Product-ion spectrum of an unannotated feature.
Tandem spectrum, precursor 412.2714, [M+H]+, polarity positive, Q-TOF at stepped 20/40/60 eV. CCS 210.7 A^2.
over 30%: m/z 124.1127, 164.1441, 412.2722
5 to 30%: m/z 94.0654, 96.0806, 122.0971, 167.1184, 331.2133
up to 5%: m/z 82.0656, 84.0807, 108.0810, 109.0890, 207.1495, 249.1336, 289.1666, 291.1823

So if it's [M+H]+, the molecule itself is 412.2714 - 1.0073 = 411.2641 Da.
Even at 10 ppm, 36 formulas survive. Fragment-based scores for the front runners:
C18H36F3N5S -0.6 ppm, 98%
C23H33N5O2 +1.7 ppm, 98%
C21H38N3O3P -2.3 ppm, 98%
C18H34ClN9 +3.8 ppm, 100%
C21H32F3N5 +7.6 ppm, 100%
Fragment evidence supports C23H33N5O2 and C18H34ClN9 equally; accepted formula C23H33N5O2 at +1.7 ppm with RDBE 10.
Candidate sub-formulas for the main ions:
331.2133 C18H27N4O2+, loss of C5H7N
167.1184 C9H15N2O+, loss of C14H19N3O
124.1127 C8H14N+, loss of C15H20N4O2
122.0971 C8H12N+, loss of C15H22N4O2
109.0890 C7H11N+, loss of C16H23N4O2
96.0806 C6H10N+, loss of C17H24N4O2
94.0654 C6H8N+, loss of C17H26N4O2
The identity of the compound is CC1CN(C2CC2)CC1NC(=O)c1cccc(C(=O)NC2CN(C3CC3)CC2C)n1, formula C23H33N5O2.
